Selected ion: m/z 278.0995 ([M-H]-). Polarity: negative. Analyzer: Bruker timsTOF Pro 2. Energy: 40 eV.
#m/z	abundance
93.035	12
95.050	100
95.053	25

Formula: C15H15F2NO2
Smiles: CC(NC(=O)CCc1ccco1)c1ccc(F)c(F)c1
Name: N-[1-(3,4-difluorophenyl)ethyl]-3-(furan-2-yl)propanamide
